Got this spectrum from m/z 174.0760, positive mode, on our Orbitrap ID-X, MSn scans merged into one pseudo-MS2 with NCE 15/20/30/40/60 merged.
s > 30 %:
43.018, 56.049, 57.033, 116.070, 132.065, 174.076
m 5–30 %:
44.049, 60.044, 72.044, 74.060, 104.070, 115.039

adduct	[M+H]+
formula	C7H11NO4
groups	carboxylic acid; amide
name	2-[(1-acetylazetidin-3-yl)oxy]acetic acid
smiles	CC(=O)N1CC(OCC(=O)O)C1
